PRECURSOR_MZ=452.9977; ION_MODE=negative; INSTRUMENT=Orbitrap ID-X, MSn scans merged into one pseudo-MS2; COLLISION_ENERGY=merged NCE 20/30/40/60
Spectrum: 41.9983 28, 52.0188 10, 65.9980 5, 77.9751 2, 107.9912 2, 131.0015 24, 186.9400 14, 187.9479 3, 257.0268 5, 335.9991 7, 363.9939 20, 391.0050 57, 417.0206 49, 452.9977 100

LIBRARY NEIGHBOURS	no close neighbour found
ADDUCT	[M-H]-
FORMULA	C18H15ClN2O6S2
FRAGMENTS	417.0206 C18H13N2O6S2-; 335.9991 C14H10NO5S2-; 187.9479 C5H2NO3S2-; 131.0015 C4H4ClN2O-; 65.9980 C3NO-; 52.0188 C3H2N-
NEUTRAL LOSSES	ClH (hydrogen chloride) to 417.0206
SMILES	Cc1cc2c(cc1CC(=O)c1sccc1S(=O)(=O)Nc1onc(C)c1Cl)OCO2
NAME	Sitaxsentan
